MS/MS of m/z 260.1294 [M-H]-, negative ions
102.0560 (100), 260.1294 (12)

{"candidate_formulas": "C15H19NO3 (+0.7 ppm), C13H21F2NS (+1.5 ppm), C12H20FNO4 (-3.7 ppm), C10H20ClN5O (+4.0 ppm), C9H20N5O2P (+4.7 ppm); 6 CHNOPSFCl formulas within 5 ppm", "formula": "C15H19NO3", "fragments": "102.0560 C4H8NO2-", "rdbe": "7", "smiles": "C1CCc2ccc(CC(=O)N(CC)CC(=O)O)cc21", "instrument": "Orbitrap ID-X, MSn scans merged into one pseudo-MS2", "collision_energy": "merged NCE 15/20/40/60"}
